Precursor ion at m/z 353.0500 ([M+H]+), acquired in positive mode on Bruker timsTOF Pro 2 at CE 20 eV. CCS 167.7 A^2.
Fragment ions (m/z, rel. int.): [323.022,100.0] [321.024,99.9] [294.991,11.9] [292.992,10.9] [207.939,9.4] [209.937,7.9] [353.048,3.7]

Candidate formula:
C15H17BrN2O3
Which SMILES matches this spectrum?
C(=O)(c1cccc(C#N)c1Br)N1CCOCC1CCOC
